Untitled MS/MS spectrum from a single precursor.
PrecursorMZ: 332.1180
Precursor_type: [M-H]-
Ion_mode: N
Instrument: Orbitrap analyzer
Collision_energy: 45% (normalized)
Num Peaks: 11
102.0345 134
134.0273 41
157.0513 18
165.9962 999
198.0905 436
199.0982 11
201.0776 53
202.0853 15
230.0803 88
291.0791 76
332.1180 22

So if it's [M-H]-, the molecule itself is 332.1180 + 1.0073 = 333.1253 Da.
Accurate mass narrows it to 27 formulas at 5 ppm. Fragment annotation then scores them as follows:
C15H19N5O2S -2.0 ppm, 98%
C9H18F3N5O5 -2.2 ppm, 82%
C10H22F2N3O5P -3.7 ppm, 82%
Assigned: C15H19N5O2S; ppm error -2.0; rings + double bonds 9.
Which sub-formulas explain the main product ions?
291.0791 C12H13N5O2S-, loss of C3H5
198.0905 C11H10N4-, loss of C4H8NO2S
165.9962 C7H4NO2S-, loss of C8H14N4
134.0273 C4H8NO2S-, loss of C11H10N4
Proposed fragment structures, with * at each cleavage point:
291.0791 *Nc1n[nH]c(-c2cccc(S(=O)(=O)N3CCCC3)c2)n1
198.0905 *c1cccc(-c2nc(NCC=C)n[nH]2)c1
134.0273 *S(=O)(=O)N1CCCC1
The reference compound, C1CCCN1S(=O)(=O)c1cccc(-c2nc(NCC=C)n[nH]2)c1, has the formula C15H19N5O2S.
Isomeric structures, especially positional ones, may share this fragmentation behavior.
